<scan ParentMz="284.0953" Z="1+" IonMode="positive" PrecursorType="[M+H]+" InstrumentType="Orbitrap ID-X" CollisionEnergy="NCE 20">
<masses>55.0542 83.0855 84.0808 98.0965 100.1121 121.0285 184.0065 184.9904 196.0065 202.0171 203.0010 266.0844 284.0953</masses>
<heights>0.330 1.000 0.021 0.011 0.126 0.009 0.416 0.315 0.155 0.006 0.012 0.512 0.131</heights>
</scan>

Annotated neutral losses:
H2O (water) to 266.0844
Molecular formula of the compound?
C13H17NO4S
Inferred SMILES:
CC1CCCCN1S(=O)(=O)c1ccccc1C(=O)O
